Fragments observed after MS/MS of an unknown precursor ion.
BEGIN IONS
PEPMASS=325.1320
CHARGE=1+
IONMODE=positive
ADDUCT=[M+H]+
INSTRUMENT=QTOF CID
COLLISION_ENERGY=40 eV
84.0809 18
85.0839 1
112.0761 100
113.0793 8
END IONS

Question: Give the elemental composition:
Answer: C16H21ClN2O3
Question: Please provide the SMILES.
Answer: CC(C)Oc1c(Cl)cccc1NC(=O)C1CCCC(=O)N1C
